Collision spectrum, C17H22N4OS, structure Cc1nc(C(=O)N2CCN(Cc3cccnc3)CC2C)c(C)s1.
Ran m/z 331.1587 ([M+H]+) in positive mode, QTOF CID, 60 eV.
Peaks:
70.996 414
83.062 37
92.050 263
93.057 161
94.066 329
97.077 45
98.007 82
98.085 81
98.991 872
112.022 91
139.033 256
140.017 999
Ion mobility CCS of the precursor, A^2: 175.0
